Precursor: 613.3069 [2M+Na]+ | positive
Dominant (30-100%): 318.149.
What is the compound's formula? C16H22FNO3
Instrument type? Bruker timsTOF Pro 2
Energy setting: 40 eV
Collision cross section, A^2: 240.9
